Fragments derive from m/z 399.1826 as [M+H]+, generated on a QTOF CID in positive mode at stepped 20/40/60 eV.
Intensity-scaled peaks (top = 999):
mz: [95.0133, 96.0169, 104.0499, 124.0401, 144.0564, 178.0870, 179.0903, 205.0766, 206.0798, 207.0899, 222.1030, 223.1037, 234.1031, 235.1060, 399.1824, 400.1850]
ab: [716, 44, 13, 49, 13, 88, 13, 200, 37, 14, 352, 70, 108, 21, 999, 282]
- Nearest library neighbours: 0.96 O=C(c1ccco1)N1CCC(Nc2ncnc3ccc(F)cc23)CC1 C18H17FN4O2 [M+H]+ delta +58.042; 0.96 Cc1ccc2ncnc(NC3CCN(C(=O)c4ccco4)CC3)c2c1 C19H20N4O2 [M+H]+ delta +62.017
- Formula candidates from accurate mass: C24H22N4O2 (+2.6 ppm), C16H23F5N4O2 (+3.0 ppm), C22H32Cl2O2 (-6.6 ppm), C18H26F4O5 (+9.3 ppm); 108 CHNOPSFCl formulas within 10 ppm
- Deduce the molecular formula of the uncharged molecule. C24H22N4O2
- RDBE: 16
- What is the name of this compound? N-[1-(furan-2-carbonyl)piperidin-4-yl]-2-phenylquinazolin-4-amine
- Structure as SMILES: O=C(c1ccco1)N1CCC(Nc2nc(-c3ccccc3)nc3ccccc23)CC1
